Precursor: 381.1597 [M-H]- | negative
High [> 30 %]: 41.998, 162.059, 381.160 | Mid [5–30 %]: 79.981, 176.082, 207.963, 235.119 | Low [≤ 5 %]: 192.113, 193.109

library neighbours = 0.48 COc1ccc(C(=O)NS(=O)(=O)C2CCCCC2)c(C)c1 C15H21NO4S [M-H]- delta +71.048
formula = C17H26N4O4S
smiles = c12c(C(=O)NS(=O)(=O)C3CCCCC3)cnn1CCC(CNC(C)=O)C2
instrument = Orbitrap ID-X
collision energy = 45% (normalized)
